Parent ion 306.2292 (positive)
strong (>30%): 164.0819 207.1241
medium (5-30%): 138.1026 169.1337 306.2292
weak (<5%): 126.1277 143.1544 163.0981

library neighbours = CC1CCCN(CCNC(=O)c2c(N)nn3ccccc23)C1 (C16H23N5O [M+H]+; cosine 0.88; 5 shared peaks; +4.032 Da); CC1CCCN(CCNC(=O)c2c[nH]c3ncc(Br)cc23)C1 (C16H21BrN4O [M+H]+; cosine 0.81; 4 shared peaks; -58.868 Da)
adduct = [M+H]+
neutral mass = 305.2216
formula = C16H27N5O
fragments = 207.1241 C10H15N4O+, 169.1337 C9H17N2O+, 164.0819 C8H10N3O+
groups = amide, tertiary amine, piperidine, pyrazole
smiles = Cc1nn2c(c1C(=O)NCCN1CCCC(C)C1)NCCC2
instrument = Orbitrap ID-X
collision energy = NCE 30
